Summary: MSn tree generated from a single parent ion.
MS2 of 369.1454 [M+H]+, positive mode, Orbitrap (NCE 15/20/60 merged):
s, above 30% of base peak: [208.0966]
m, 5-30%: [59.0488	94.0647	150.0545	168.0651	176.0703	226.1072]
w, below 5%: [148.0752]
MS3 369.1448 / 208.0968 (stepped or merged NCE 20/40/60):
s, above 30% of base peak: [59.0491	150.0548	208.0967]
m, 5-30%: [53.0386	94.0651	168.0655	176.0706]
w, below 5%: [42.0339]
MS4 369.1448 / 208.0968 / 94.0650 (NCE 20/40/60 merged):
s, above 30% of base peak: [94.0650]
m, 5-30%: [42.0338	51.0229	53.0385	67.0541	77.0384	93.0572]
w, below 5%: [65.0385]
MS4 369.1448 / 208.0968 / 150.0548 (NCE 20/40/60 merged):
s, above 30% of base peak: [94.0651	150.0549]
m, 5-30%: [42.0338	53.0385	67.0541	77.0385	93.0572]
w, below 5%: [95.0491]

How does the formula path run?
C20H21N2O5+, minus C9H7NO2 gives C11H14NO3+, minus C5H6O3 gives C6H8N+
C20H21N2O5+, minus C9H7NO2 gives C11H14NO3+, minus C3H6O gives C8H8NO2+
Write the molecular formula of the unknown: C20H20N2O5. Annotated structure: COCCn1c(C)cc(C)c(C(=O)Nc2ccc3occc(=O)c3c2)c1=O.
